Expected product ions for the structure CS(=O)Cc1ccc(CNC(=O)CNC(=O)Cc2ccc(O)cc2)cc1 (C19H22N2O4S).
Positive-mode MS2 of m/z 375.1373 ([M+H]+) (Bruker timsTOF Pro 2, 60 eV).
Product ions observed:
strong (>30%): 91.0551 [C7H7+] 93.0707 [C7H9+] 104.0626 [C8H8+] 107.0499 [C7H7O+] 120.0812 [C8H10N+] 194.0731
medium (5-30%): 77.0395 [C6H5+] 118.0661 [C8H8N+] 136.0764 [C8H10NO+] 165.0704 166.0778 209.0970
